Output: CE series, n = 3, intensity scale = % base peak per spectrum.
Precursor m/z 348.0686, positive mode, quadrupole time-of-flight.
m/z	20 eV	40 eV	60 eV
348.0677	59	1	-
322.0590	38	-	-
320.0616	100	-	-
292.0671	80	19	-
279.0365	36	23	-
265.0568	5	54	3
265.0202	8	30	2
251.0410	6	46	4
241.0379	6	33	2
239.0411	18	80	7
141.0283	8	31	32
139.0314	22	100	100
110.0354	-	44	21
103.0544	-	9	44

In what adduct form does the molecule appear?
[M+H]+
Chemical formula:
C15H14ClN5OS
Deduced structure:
Cc1cccc(Cc2cnc(NC(=O)c3n[nH]nc3C)s2)c1Cl
